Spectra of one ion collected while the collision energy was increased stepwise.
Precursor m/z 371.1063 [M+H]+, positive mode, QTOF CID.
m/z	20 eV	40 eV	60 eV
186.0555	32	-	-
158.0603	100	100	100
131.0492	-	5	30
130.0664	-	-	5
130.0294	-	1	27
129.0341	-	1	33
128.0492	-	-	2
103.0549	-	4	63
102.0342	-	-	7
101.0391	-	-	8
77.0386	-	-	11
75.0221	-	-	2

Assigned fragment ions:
186.0555 C11H8NO2+, 158.0603 C10H8NO+, 131.0492 C9H7O+, 130.0294 C8H4NO+, 129.0341 C9H5O+, 103.0549 C8H7+, 77.0386 C6H5+
Formula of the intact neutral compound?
C19H18N2O4S
Structure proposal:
C=C1c2ccccc2C(=O)N1CC(=O)Nc1ccc(S(=O)(=O)CC)cc1
